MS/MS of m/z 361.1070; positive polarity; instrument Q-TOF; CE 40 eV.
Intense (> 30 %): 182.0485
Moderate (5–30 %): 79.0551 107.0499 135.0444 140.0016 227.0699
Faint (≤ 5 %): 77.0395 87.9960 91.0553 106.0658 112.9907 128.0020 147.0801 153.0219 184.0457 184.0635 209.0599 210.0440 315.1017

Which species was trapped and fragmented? [M+H]+. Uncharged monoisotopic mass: 360.0989. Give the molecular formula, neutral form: C17H17ClN4O3. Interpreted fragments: 182.0485 C8H9ClN3+, 140.0016 C5H3ClN3+, 107.0499 C7H7O+. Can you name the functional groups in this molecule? carboxylic acid; amide; benzene ring; pyrrolidine; pyrimidine; aryl chloride. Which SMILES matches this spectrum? O=C(NC(C(=O)O)c1ccccc1)c1nc(N2CCCC2)ncc1Cl.
